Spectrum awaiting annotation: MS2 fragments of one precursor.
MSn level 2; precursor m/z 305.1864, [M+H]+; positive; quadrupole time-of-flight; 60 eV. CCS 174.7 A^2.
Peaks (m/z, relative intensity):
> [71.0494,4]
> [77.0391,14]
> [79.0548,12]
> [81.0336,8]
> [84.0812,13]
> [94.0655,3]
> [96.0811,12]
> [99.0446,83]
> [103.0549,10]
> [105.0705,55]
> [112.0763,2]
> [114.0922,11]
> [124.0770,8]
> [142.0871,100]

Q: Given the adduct [M+H]+, what is the neutral mass? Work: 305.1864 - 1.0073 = 304.1791 Da.
15 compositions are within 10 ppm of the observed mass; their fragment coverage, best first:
C17H24N2O3 +1.4 ppm, 97%
C11H25N6O2P +4.8 ppm, 97%
C10H21FN8O2 +6.5 ppm, 95%
C14H25FN2O4 -2.3 ppm, 74%
C14H28N2O3S -9.7 ppm, 74%
Fragment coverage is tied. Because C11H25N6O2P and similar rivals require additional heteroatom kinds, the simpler C17H24N2O3 is chosen (+1.4 ppm; RDBE 7).
Fragment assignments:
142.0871 C7H12NO2+, loss of C10H13NO
114.0922 C6H12NO+, loss of C11H13NO2
105.0705 C8H9+, loss of C9H16N2O3
103.0549 C8H7+, loss of C9H18N2O3
99.0446 C5H7O2+, loss of C12H18N2O
96.0811 C6H10N+, loss of C11H15NO3
84.0812 C5H10N+, loss of C12H15NO3; tetrahydropyridinium (piperidine type)
79.0548 C6H7+, loss of C11H18N2O3
77.0391 C6H5+, loss of C11H20N2O3; phenyl
Bond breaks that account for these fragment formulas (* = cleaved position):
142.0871 *CN1CCCC(C(=O)O)C1
114.0922 *C(=O)C1CCCN(*)C1
105.0705 *Cc1ccccc1C
103.0549 *Cc1ccccc1C
Structure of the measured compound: 1-({methyl[(2-methylphenyl)methyl]carbamoyl}methyl)piperidine-3-carboxylic acid, C17H24N2O3, c1ccc(CN(C)C(=O)CN2CCCC(C(=O)O)C2)c(C)c1.
